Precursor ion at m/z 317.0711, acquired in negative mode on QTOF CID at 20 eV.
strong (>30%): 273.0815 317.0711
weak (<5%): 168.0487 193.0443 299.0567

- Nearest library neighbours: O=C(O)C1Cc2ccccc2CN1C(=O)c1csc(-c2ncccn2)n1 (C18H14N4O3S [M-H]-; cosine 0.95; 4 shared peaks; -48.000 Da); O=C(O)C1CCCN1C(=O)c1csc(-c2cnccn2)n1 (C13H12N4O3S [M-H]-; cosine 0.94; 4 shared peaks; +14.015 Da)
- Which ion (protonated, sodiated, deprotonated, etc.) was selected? [M-H]-
- Formulas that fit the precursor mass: C10H19FO8S (-0.3 ppm), C14H14N4O3S (-0.9 ppm), C10H22O7S2 (-7.3 ppm), C8H16F2N4O5S (-8.1 ppm); 73 CHNOPSFCl formulas within 10 ppm
- So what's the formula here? C14H14N4O3S
- Rings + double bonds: 10
- Inferred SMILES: O=C(O)C1CCCCN1C(=O)c1csc(-c2ncccn2)n1
